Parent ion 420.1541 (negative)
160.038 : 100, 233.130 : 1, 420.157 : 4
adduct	[M-H]-
candidate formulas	C21H22F3N3O3 (+0.1 ppm), C12H24F4N7O3P (-0.1 ppm), C13H29F2N5O4S2 (-3.6 ppm), C11H23F4N9O2S (-4.2 ppm); 79 CHNOPSFCl formulas within 5 ppm
formula	C21H22F3N3O3
smiles	c1cc(C(F)(F)F)ccc1NC(=O)NCC1CC(=O)N(c2ccc(OCC)cc2)C1
instrument	Orbitrap ID-X
collision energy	NCE 20%
